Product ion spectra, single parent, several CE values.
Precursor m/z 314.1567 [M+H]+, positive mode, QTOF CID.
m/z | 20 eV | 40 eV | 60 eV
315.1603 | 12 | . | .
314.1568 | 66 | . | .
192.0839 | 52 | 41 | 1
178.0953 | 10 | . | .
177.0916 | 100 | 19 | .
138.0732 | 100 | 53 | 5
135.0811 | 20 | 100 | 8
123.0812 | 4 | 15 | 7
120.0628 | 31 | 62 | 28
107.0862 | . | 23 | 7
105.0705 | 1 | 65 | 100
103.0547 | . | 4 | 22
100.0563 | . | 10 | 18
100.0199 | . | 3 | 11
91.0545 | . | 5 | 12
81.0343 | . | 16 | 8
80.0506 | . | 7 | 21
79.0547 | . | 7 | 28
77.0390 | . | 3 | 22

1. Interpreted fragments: 192.0839 C8H12F2NO2+, 138.0732 C5H10F2NO+, 120.0628 C5H8F2N+, 105.0705 C5H10FO+, 103.0547 C8H7+, 100.0563 C5H7FN+, 91.0545 C7H7+, 79.0547 C6H7+
2. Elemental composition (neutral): C16H21F2NO3
3. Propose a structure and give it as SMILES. Cc1ccc(OCCC(=O)N2CC(F)(F)CC2CO)cc1C
4. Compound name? 1-[4,4-difluoro-2-(hydroxymethyl)pyrrolidin-1-yl]-3-(3,4-dimethylphenoxy)propan-1-one
